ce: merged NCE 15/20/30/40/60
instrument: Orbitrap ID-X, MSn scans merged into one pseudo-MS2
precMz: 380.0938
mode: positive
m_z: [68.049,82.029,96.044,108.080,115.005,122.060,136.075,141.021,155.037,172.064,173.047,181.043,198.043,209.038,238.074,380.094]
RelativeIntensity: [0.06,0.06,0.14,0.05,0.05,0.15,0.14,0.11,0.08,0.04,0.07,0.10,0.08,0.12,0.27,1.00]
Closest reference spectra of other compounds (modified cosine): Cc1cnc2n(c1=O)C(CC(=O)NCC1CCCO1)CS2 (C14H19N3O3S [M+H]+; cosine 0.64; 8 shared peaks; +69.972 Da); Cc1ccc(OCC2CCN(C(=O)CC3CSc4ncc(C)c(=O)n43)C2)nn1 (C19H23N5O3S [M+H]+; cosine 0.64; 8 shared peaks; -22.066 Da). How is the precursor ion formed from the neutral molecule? [M+H]+. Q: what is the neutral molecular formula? C16H18ClN5O2S. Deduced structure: Cc1cnc2n(c1=O)C(CC(=O)N1CC(Cn3cc(Cl)cn3)C1)CS2.
